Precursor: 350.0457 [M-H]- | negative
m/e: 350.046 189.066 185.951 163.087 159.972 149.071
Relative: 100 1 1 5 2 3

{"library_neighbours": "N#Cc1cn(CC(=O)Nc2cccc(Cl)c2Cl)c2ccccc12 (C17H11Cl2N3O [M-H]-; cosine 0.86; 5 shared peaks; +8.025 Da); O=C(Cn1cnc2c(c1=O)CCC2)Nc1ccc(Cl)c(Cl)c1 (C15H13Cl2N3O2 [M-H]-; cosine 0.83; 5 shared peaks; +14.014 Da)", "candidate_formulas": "C10H15ClF4N3O2P (+0.9 ppm), C9H16F3N3O4S2 (-1.3 ppm), C9H11ClF5N5O2 (+2.4 ppm), C16H15Cl2N3O2 (-3.3 ppm), C12H18NO7PS (-3.4 ppm); 61 CHNOPSFCl formulas within 5 ppm", "formula": "C16H15Cl2N3O2", "smiles": "O=C(Cn1cnc2c(c1=O)CCCC2)Nc1ccc(Cl)c(Cl)c1", "instrument": "Orbitrap ID-X", "collision_energy": "20% (normalized)"}
